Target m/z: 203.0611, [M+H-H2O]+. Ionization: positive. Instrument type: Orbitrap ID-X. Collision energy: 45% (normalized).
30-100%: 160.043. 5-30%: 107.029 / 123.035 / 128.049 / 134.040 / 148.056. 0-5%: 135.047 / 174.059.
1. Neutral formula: C11H9FN2O2
2. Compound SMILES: Cc1cc(C(=O)O)nn1-c1cccc(F)c1
